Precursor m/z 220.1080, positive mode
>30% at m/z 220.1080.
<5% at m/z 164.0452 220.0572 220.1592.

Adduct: [M+H]+
Formula: C11H13N3O2
Smiles: CC(C)(C)c1nnc2ccc(C(=O)O)cn12
Instrument: Orbitrap ID-X
Collision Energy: NCE 20
